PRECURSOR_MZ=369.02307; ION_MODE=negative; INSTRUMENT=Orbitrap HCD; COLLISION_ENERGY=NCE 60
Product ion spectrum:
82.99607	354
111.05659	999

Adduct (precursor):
[M+Cl]-
Which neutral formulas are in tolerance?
C8H10F4N4O6 (+0.1 ppm), C8H19ClN4O4S2 (+0.1 ppm), C9H14F3N2O6P (-1.5 ppm), C16H15ClN2O2S (-1.8 ppm), C9H14F4N4OS2 (-2.5 ppm); 53 CHNOPSFCl formulas within 5 ppm
Candidate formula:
C16H15ClN2O2S
Hydrogen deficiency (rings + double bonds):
10
Elucidated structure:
c1ccsc1C(=O)NCC1CC(=O)N(c2ccc(Cl)cc2)C1
